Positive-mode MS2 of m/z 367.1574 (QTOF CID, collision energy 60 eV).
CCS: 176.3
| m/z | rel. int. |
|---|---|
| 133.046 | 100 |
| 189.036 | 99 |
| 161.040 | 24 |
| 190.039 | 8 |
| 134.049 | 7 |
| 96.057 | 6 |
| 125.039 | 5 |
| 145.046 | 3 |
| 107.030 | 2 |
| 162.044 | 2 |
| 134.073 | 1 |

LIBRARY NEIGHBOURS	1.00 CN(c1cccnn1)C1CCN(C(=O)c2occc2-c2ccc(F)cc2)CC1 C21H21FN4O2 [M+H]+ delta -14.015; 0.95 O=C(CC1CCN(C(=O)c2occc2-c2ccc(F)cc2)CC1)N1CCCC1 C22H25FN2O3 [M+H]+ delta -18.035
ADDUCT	[M+H]+
NEUTRAL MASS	366.1492
FORMULA	C20H19FN4O2
PRECURSOR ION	C20H20FN4O2+
SMILES	O=C(c1occc1-c1ccc(F)cc1)N1CCC(Nc2cccnn2)CC1
